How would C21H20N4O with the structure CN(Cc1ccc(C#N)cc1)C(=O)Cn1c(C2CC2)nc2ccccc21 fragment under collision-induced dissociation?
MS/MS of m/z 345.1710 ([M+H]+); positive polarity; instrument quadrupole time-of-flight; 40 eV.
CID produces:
89.0390   4 | 116.0499   100 | 130.0658   5 | 145.0769   6 | 156.0688   6 | 157.0767   42 | 159.0564   2 | 159.0924   34 | 171.0924   36 | 187.0876   22 | 199.0873   17 | 345.1724   51
CCS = 188.0
